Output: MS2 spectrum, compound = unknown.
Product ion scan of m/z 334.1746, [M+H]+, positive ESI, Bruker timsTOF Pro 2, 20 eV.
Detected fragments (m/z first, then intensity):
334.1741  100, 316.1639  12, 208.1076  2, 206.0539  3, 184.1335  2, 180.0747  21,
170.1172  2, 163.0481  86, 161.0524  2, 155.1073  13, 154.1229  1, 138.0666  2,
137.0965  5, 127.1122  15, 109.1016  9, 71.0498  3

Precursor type [M+H]+; M(neutral) = 334.1746 - 1.0073 = 333.1673 Da.
Formula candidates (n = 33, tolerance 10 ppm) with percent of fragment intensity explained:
C11H24N7O3P -1.5 ppm, 99%
C12H24ClN7O2 -2.0 ppm, 99%
C15H22F3N3O2 +2.7 ppm, 100%
C13H19N9O2 +3.5 ppm, 100%
Fragment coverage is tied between C15H22F3N3O2 and C13H19N9O2; the assignment is C15H22F3N3O2 (+2.7 ppm, RDBE 5).
Candidate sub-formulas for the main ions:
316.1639 C15H21F3N3O+, loss of water (H2O)
180.0747 C6H9F3N3+, loss of C9H14O2
163.0481 C6H6F3N2+, loss of C9H17NO2
155.1073 C9H15O2+, loss of C6H8F3N3
137.0965 C9H13O+, loss of C6H10F3N3O
127.1122 C8H15O+, loss of C7H8F3N3O
109.1016 C8H13+, loss of C7H10F3N3O2
Fragment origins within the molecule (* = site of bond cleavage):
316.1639 *CCCC(C(=O)NCc1cn(C)nc1C(F)(F)F)C(*)C(C)C
180.0747 *NCc1cn(C)nc1C(F)(F)F
163.0481 *Cc1cn(C)nc1C(F)(F)F
155.1073 *C(=O)C1CCCOC1C(C)C
Correct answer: CC(C)C1OCCCC1C(=O)NCc1cn(C)nc1C(F)(F)F with formula C15H22F3N3O2
